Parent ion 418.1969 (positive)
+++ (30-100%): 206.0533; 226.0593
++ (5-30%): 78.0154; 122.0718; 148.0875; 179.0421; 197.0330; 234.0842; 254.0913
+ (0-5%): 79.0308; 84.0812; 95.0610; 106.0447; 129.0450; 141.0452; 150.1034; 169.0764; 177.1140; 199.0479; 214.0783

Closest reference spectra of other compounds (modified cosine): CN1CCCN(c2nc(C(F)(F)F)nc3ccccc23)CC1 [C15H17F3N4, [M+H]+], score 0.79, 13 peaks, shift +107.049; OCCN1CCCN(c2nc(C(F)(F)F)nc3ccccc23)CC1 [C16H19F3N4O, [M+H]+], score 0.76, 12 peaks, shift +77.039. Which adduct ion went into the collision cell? [M+H]+. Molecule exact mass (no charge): 417.1889. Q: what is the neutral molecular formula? C20H22F3N7. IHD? 12. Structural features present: tertiary amine; benzene ring; piperazine; pyrimidine; trifluoromethyl. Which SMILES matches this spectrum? FC(F)(F)c1nc(NCCCN2CCN(c3ncccn3)CC2)c2ccccc2n1. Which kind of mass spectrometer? Bruker timsTOF Pro 2. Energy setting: 60 eV. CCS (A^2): 191.9.
